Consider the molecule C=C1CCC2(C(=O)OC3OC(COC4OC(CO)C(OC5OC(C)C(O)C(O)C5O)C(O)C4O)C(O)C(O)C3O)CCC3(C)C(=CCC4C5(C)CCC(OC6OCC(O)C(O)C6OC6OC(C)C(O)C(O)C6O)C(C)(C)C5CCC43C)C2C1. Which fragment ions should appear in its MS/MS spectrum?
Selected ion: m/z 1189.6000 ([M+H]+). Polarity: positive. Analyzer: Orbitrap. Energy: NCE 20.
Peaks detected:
|mass|Intensity|
|:-:|:-:|
|309.1177|735|
|293.1236|999|
|279.1083|651|
|273.0971|596|
|147.0648|849|
|129.0542|967|
|111.0438|472|
|85.0281|944|
